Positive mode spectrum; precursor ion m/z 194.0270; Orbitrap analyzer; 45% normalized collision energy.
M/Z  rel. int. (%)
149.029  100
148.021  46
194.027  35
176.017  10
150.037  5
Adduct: [M+H]+
Formula: C9H7NO2S
Groups: carboxylic acid, benzene ring, thiazole
Smiles: O=C(O)Cc1ccc2ncsc2c1
